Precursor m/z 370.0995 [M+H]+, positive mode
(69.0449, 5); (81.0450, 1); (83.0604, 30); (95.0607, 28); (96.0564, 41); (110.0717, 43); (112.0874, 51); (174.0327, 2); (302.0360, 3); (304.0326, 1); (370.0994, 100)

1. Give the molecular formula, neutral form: C16H20ClN3O3S
2. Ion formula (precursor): C16H21ClN3O3S+
3. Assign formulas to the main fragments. 112.0874 C5H10N3+; 110.0717 C5H8N3+; 96.0564 C4H6N3+; 95.0607 C5H7N2+; 83.0604 C4H7N2+
4. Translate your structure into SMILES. Cn1cncc1CNS(=O)(=O)c1cc(Cl)ccc1OCCC1CC1
5. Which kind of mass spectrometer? Bruker timsTOF Pro 2
6. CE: stepped 20/40/60 eV
7. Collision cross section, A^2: 189.5
